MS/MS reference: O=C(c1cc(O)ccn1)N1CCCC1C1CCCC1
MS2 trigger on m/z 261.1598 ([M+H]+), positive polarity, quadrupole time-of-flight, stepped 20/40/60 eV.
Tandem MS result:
- Weak: 76.018,77.039,95.086,121.040,123.117
- Medium: 67.054,79.054,81.070,122.024,139.051,151.051,243.149
- Strong: 94.029,261.160
CCS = 165.2
